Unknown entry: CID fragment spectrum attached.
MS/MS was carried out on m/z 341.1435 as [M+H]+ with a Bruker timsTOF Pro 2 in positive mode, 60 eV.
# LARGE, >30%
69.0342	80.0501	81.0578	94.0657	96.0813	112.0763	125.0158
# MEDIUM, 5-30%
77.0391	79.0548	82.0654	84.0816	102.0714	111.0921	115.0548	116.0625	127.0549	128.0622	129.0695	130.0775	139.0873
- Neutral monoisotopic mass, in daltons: 340.1354
- Parent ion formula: C17H23ClFN2O2+
- What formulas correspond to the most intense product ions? 128.0622 C10H8+; 125.0158 C7H6Cl+; 112.0763 C6H10NO+; 96.0813 C6H10N+; 84.0816 C5H10N+; 82.0654 C5H8N+; 81.0578 C5H7N+; 69.0342 C4H5O+
- Annotate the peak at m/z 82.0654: C5H8N+
- Single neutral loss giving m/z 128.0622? C7H15ClFN2O2
- Informative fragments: 125.0158 = chlorobenzyl, 77.0391 = phenyl
- Elemental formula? C17H22ClFN2O2
- What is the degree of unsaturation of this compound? 7
- Groups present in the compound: amide, secondary amine, benzene ring, aryl chloride
- Report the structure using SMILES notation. CC1(F)CNCCN(C(=O)C2CCOC2c2ccc(Cl)cc2)C1
